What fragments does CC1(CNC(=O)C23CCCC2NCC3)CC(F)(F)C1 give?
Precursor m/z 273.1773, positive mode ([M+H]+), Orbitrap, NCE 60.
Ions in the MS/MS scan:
strong, 30-100%	110.097
medium, 5-30%	81.070	82.065	97.007
weak, 0-5%	67.054	69.070	93.070	95.086	125.002	139.000	141.016
